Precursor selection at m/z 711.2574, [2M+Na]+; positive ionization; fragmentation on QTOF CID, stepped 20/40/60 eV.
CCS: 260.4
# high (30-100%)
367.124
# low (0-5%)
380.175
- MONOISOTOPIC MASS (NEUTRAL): 344.1336
- Molecular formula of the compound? C19H18F2N2O2
- rdbe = 11
